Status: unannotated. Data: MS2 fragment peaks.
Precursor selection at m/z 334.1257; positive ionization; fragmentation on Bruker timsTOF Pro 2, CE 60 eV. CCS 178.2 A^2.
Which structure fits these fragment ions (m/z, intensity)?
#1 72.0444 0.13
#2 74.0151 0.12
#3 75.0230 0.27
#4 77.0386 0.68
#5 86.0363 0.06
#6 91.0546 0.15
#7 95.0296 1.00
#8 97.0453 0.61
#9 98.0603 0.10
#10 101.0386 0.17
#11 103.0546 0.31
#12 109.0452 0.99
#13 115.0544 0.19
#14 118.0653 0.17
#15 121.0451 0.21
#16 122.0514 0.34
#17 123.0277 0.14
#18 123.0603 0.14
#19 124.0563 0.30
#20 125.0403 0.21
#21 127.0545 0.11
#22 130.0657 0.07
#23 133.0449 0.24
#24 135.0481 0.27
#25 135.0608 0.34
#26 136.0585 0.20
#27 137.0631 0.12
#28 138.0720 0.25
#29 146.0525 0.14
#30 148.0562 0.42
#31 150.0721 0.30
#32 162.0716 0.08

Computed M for [M+H]+: 334.1257 - 1.0073 = 333.1184
Mass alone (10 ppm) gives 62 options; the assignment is C18H17F2NO3, error +2.3 ppm, RDBE 10.
Proposed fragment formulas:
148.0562 C9H7FN+, loss of C9H11FO3
109.0452 C7H6F+, loss of C11H12FNO3; fluorobenzyl
97.0453 C6H6F+, loss of C12H12FNO3
95.0296 C6H4F+, loss of C12H14FNO3
77.0386 C6H5+, loss of C12H13F2NO3; phenyl
These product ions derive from O=C(COc1ccccc1F)N1CCOC(c2ccc(F)cc2)C1, molecular formula C18H17F2NO3.
